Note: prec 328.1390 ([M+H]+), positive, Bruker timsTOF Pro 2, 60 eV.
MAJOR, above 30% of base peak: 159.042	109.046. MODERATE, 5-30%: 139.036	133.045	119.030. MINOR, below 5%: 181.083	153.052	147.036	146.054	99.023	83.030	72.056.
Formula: C14H16F3N5O
Smiles: c1(C(F)(F)F)ccc(CC(C)(C)NC(=O)Cn2cnnn2)cc1
